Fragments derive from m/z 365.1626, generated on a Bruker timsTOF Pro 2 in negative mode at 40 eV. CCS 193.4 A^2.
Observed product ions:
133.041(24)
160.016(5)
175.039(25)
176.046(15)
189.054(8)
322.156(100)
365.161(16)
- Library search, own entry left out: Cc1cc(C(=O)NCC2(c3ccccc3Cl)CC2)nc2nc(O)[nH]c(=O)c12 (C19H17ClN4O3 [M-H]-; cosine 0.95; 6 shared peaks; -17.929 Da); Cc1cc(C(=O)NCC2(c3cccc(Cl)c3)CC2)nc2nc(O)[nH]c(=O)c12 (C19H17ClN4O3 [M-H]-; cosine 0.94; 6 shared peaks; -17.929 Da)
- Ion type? [M-H]-
- Which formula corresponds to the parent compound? C20H22N4O3
- Please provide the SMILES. Cc1cc(C(=O)NCC(C)(C)Cc2ccccc2)nc2nc(O)[nH]c(=O)c12
